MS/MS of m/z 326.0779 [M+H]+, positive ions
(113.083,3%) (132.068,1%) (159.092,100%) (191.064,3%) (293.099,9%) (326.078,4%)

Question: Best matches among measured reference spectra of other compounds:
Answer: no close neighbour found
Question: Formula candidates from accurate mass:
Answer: C17H15N3S2 (-0.4 ppm), C10H17Cl2N5O3 (-0.7 ppm), C8H13ClFN7O4 (+1.4 ppm), C11H12ClF4N5 (-3.4 ppm); 36 CHNOPSFCl formulas within 5 ppm
Question: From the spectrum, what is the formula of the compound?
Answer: C17H15N3S2
Question: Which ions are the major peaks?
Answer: 191.064 C10H11N2S+, 159.092 C10H11N2+
Question: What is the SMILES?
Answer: CCn1c(CSc2nc3ccccc3s2)nc2ccccc21
Question: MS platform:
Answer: Orbitrap ID-X
Question: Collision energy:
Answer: NCE 30%
